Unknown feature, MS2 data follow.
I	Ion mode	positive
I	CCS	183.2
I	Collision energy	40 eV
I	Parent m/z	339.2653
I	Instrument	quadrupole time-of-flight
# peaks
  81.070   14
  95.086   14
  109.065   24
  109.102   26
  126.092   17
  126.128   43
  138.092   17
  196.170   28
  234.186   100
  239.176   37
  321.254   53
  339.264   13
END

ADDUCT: [M+H]+
NEUTRAL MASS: 338.2569
PRECURSOR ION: C19H35N2O3+
FORMULA: C19H34N2O3
SMILES: C1(O)(CC(=O)NCC2(CN3CCOCC3)CCCCC2)CCCC1
